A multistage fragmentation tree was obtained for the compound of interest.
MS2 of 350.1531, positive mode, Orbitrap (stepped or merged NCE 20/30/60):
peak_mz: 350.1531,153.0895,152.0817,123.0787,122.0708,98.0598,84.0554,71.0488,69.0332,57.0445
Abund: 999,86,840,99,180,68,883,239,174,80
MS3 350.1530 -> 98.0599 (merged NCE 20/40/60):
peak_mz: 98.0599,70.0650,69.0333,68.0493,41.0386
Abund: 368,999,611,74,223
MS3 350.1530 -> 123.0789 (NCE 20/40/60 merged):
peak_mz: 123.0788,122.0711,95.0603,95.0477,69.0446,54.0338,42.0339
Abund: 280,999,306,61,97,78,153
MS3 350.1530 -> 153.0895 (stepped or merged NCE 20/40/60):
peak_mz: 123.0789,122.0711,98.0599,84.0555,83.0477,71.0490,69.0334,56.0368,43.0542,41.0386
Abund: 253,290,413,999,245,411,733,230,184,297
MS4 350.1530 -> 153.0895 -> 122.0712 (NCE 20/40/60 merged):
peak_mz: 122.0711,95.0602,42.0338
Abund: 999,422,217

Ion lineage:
C17H24N3O3S+ -(C11H15O3S)-> C6H9N3+
C17H24N3O3S+ -(C10H13O2S)-> C7H11N3O+ -(CH3O)-> C6H8N3+
What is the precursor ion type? [M+H]+. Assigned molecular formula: C17H23N3O3S. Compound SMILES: O=S(=O)(Nc1cnn(C2CCOC2)c1)c1c(C)c(C)cc(C)c1C.
